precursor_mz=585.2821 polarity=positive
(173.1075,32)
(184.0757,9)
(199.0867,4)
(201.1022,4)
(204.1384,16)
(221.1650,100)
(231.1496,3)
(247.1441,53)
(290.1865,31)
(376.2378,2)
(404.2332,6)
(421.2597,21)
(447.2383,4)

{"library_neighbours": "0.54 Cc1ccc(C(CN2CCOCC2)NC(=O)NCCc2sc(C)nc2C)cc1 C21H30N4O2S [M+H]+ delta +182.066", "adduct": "[M+H]+", "candidate_formulas": "C32H36N6O5 (+0.2 ppm), C25H42F2N2O11 (-1.4 ppm), C18H41F4N10O3PS (-1.6 ppm), C24H41ClN10O3S (-4.1 ppm); 236 CHNOPSFCl formulas within 5 ppm", "formula": "C32H36N6O5", "fragments": "421.2597 C25H33N4O2+; 290.1865 C16H24N3O2+; 247.1441 C14H19N2O2+; 221.1650 C13H21N2O+; 173.1075 C11H13N2+", "smiles": "COc1ccc(C2(CNC(=O)C(C)(Cc3c[nH]c4ccccc34)NC(=O)Nc3ccc([N+](=O)[O-])cc3)CCCCC2)nc1", "instrument": "Orbitrap ID-X", "collision_energy": "NCE 30%"}
